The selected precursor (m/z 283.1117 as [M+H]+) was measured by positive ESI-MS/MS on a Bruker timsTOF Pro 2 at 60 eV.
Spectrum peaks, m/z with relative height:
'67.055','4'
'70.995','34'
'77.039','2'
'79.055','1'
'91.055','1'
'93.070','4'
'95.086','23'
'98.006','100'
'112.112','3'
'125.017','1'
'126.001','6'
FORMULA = C13H18N2O3S
SMILES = O=C(Cc1cscn1)NC(C(=O)O)C1CCCCC1
